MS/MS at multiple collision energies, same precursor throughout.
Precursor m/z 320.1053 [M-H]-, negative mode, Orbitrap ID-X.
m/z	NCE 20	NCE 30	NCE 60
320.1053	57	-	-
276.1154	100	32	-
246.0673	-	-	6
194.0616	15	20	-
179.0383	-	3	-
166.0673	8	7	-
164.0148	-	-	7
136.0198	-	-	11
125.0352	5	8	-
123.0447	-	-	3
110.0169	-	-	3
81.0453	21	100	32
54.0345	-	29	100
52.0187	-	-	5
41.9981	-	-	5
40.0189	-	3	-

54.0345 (C3H4N-) becomes the base peak at high energy, while 276.1154 (C14H15FN3O2-) holds that role at low energy.
fragments	276.1154 C14H15FN3O2-; 81.0453 C4H5N2-; 54.0345 C3H4N-
formula	C15H16FN3O4
smiles	COc1ccc(C(C)NC(=O)c2c(C(=O)O)cnn2C)cc1F
